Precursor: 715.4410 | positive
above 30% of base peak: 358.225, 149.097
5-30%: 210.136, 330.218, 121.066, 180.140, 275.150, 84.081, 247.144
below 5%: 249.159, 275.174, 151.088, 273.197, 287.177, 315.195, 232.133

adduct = [2M+H]+
formula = C19H27N5O2
diagnostic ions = 84.081 = tetrahydropyridinium (piperidine type)
smiles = COc1ccccc1CC(C)N(C)C(=O)c1cn(C2CCNCC2)nn1
instrument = Bruker timsTOF Pro 2
collision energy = 40 eV
ccs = 269.4
